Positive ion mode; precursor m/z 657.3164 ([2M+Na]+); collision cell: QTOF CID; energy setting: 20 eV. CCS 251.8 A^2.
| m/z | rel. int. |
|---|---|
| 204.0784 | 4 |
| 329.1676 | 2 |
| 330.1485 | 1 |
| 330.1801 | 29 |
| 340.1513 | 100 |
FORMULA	C18H23NO4
GROUPS	amide, benzene ring
SMILES	CC(C)(C(=O)NC1CC2CCC1O2)c1ccc2c(c1)OCCO2
